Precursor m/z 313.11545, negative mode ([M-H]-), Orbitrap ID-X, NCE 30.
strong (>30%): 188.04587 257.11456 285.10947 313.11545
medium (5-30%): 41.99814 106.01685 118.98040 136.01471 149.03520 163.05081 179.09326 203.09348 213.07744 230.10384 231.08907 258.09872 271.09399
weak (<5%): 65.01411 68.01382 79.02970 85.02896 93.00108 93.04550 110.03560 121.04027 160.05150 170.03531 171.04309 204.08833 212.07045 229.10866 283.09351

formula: C13H14N8O2
fragments: 230.10384 C11H12N5O-, 213.07744 C11H9N4O-, 204.08833 C9H10N5O-, 79.02970 C4H3N2-, 68.01382 C3H2NO-, 65.01411 C3HN2-, 41.99814 CNO-
class: Amines
groups: morpholine, pyrazole, pyrimidine
smiles: c1(=O)c(-n2ccnn2)c[nH]n1-c1cc(N2CCOCC2)ncn1
name: Molidustat
